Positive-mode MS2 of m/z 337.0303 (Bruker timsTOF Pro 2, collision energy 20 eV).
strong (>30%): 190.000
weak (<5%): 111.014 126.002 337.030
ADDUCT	[M+H]+
NEUTRAL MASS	336.0214
FORMULA	C12H11F3N2O2S2
FRAGMENTS	190.000 C6H8NO2S2+
GROUPS	sulfone, aniline nitrogen, benzene ring, thiazole, aryl fluoride
SMILES	CS(=O)(=O)Cc1nc(CNc2c(F)cc(F)cc2F)cs1
NAME	2,4,6-trifluoro-N-{[2-(methanesulfonylmethyl)-1,3-thiazol-4-yl]methyl}aniline
